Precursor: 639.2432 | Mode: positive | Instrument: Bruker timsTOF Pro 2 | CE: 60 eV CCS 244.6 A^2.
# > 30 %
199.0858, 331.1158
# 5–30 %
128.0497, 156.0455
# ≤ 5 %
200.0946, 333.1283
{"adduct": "[2M+Na]+", "formula": "C17H16N4O2", "fragments": "331.1158 C17H16N4NaO2+, 199.0858 C12H11N2O+, 156.0455 C10H6NO+, 128.0497 C9H6N+", "smiles": "CN(Cc1noc(C2CC2)n1)C(=O)c1ccc2ccccc2n1"}
